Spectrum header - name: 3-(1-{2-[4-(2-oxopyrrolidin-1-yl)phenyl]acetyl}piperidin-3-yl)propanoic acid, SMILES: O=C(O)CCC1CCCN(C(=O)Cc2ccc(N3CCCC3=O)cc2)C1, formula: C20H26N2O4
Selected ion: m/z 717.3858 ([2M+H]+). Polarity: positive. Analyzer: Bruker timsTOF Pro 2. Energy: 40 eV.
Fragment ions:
[140.106,9] = C8H14NO+
[158.118,3] = C8H16NO2+
[202.086,27] = C12H12NO2+
[359.198,100] = C20H27N2O4+
CCS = 258.6
